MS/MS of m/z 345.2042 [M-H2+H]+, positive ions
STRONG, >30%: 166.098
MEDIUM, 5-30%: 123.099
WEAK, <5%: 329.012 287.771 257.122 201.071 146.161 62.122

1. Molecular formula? C17H26N6O2
2. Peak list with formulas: 166.098 C8H12N3O+
3. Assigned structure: C(C1OCCC1c1nc(C)n[nH]1)N(C)C(=O)Cc1c(C)nn(C)c1C
4. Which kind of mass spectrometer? Bruker timsTOF Pro 2
5. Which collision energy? 40 eV
6. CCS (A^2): 188.4
